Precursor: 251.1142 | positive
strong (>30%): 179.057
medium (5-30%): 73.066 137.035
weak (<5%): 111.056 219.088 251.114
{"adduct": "[M+H]+", "neutral_mass": "250.1066", "candidate_formulas": "C11H14N4O3 (+1.3 ppm), C8H15FN4O4 (-3.2 ppm), C6H14F4N4O2 (+6.5 ppm), C10H18O7 (+6.7 ppm); 12 CHNOPSFCl formulas within 10 ppm", "formula": "C11H14N4O3", "rdbe": "7", "groups": "methoxy", "smiles": "COC(C)(C)c1noc(-c2ccc(=O)n(C)n2)n1", "instrument": "Bruker timsTOF Pro 2", "collision_energy": "20 eV", "ccs": "165.7"}
